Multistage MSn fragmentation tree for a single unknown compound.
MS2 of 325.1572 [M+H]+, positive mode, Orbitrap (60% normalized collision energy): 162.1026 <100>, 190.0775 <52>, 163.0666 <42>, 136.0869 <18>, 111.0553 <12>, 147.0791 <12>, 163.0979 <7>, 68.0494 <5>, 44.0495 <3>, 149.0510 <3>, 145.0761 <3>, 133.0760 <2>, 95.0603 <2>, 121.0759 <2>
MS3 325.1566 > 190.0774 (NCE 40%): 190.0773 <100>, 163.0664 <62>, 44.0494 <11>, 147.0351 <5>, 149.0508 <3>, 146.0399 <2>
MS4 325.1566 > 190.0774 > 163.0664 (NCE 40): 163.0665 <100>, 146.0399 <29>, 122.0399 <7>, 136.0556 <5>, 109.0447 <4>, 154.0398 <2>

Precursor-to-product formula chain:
C17H18FN6+ -(C7H9N3)-> C10H9FN3+ -(CHN)-> C9H8FN2+
Top-ranked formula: C17H17FN6. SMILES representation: Cc1ccnc(N2CCN(c3ncnc4cc(F)ccc34)CC2)n1.
